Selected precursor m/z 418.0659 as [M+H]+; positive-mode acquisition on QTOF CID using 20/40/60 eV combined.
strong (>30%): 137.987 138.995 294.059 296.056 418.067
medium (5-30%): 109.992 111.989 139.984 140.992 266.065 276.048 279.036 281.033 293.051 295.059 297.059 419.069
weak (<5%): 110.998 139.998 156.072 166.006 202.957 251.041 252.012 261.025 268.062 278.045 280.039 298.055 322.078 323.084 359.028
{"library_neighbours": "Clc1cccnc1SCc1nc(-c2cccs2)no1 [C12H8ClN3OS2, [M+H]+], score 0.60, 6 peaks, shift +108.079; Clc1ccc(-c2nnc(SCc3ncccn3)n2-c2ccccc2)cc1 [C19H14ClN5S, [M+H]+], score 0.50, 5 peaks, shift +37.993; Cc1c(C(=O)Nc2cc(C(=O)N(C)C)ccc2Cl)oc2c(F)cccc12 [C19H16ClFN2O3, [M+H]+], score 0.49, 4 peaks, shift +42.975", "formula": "C16H20ClN3O4S2", "rdbe": "8", "smiles": "CON(C)S(=O)(=O)c1cc(C(=O)Nc2nc(C(C)(C)C)cs2)ccc1Cl"}
